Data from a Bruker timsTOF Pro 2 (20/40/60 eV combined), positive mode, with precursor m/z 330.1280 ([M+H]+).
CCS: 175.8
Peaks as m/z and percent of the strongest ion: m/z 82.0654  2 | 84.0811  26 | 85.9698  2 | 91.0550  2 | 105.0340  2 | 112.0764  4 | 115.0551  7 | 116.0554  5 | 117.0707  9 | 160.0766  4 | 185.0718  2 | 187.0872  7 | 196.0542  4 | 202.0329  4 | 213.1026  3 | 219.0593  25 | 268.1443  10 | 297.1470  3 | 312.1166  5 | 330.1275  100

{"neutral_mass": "329.1198", "precursor_ion": "C17H20N3O2S+", "fragments": "219.0593 C11H11N2OS+; 187.0872 C11H11N2O+; 84.0811 C5H10N+", "formula": "C17H19N3O2S", "rdbe": "10", "groups": "lactam; thioether; benzene ring; pyrimidine", "smiles": "Cc1c(-c2ccccc2)[nH]c(SC2CCCCNC2=O)nc1=O"}
